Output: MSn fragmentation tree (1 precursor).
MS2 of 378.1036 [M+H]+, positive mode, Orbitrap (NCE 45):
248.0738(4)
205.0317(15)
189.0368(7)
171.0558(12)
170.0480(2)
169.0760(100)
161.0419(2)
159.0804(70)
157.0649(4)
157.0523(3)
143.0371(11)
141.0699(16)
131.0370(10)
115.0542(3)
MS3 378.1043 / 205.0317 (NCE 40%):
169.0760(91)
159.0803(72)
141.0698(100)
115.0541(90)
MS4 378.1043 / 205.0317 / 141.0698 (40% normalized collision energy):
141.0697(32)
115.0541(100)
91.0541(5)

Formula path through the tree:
C18H21ClN3O2S+, minus C7H12ClN3 gives C11H9O2S+, minus O2S gives C11H9+
Suggest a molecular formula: C18H20ClN3O2S. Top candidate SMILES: Cc1ccc2cc(S(=O)(=O)NCCn3nc(C)c(Cl)c3C)ccc2c1.
